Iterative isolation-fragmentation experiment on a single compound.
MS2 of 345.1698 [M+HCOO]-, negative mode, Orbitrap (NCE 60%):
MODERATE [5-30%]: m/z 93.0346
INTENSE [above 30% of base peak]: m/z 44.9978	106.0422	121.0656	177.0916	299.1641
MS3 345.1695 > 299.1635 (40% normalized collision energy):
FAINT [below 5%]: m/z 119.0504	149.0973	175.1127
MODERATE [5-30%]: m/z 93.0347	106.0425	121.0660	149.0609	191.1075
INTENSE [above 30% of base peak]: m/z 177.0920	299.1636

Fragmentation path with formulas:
C20H25O5- -(CH2O2)-> C19H23O3-
Empirical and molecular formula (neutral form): C19H24O3
Compound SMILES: Oc1ccc(CCCCC(O)CCc2ccc(O)cc2)cc1
Substance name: (+)-Centrolobol
